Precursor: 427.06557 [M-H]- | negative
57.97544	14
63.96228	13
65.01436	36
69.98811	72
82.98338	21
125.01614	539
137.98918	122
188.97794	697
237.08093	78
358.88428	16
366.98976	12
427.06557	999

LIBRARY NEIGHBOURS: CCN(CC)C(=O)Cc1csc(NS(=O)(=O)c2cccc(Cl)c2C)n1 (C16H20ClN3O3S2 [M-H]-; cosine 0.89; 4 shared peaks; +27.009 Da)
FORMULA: C17H21ClN4O3S2
FRAGMENTS: 237.08093 C10H13N4OS-; 188.97794 C7H6ClO2S-; 125.01614 C7H6Cl-
SMILES: Cc1c(Cl)cccc1S(=O)(=O)Nc1nc(CC(=O)N2CCN(C)CC2)cs1
INSTRUMENT: Orbitrap ID-X, MSn scans merged into one pseudo-MS2
COLLISION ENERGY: merged NCE 20/40/45/60
